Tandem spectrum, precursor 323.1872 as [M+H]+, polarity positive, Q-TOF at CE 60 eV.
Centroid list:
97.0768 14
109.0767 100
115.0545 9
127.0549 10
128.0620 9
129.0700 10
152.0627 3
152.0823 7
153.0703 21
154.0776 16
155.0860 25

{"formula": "C19H22N4O", "smiles": "Cc1c(CNC(=O)NC(C)c2ccc3ccccc3c2)cnn1C"}
